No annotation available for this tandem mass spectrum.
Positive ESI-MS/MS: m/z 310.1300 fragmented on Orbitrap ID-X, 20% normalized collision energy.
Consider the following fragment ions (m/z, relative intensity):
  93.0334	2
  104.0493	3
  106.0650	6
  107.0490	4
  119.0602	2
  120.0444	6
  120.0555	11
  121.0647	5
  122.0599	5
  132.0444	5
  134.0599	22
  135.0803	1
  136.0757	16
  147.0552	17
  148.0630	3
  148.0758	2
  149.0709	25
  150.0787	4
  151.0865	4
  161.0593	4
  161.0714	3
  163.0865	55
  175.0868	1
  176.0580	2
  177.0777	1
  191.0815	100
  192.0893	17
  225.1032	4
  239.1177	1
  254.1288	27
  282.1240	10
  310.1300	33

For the [M+H]+ case the neutral comes to 310.1300 - 1.0073 = 309.1227 Da.
Only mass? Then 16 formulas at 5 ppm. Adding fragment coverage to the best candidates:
C16H15N5O2 +0.5 ppm, 100%
C13H16FN5O3 -3.2 ppm, 100%
C11H16ClN9 +3.2 ppm, 88%
C14H20N3O3P -4.9 ppm, 90%
Parsimony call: C16H15N5O2 (+0.5 ppm, RDBE 12) beats C13H16FN5O3, which covers the fragments equally but needs more heteroatom kinds.
Fragment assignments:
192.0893 C10H12N2O2+, loss of C6H4N3
191.0815 C10H11N2O2+, loss of C6H5N3
163.0865 C9H11N2O+, loss of C7H5N3O
149.0709 C8H9N2O+, loss of C8H7N3O
147.0552 C8H7N2O+, loss of C8H9N3O
136.0757 C8H10NO+, loss of C8H6N4O
134.0599 C8H8NO+, loss of C8H8N4O
120.0555 C6H6N3+, loss of C10H10N2O2
106.0650 C7H8N+, loss of C9H8N4O2
Annotated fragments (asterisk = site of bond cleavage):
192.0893 *CC(=O)NN=Cc1ccccc1OC
191.0815 *CC(=O)NN=Cc1ccccc1OC
163.0865 *CC(=O)NN=Cc1ccccc1*
149.0709 *NN=Cc1ccccc1OC
Which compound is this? 2-(2H-benzotriazol-2-yl)-N'-[(E)-(2-methoxyphenyl)methylidene]acetohydrazide, C16H15N5O2, SMILES COc1ccccc1C=NNC(=O)Cn1nc2ccccc2n1.
